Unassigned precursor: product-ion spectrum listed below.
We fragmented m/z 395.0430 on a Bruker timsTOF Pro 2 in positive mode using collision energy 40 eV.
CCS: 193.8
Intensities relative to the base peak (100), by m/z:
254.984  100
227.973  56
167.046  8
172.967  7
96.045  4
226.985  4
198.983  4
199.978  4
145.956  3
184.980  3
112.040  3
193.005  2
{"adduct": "[M+H]+", "neutral_mass": "394.0348", "precursor_ion": "C15H13Cl2N6O3+", "formula": "C15H12Cl2N6O3", "groups": "imide, urea, pyridine, pyrrolidine, pyrazole, aryl chloride", "smiles": "O=C1NC(=O)C2CN(C(=O)Nc3cnn(-c4ncc(Cl)cc4Cl)c3)CC12"}
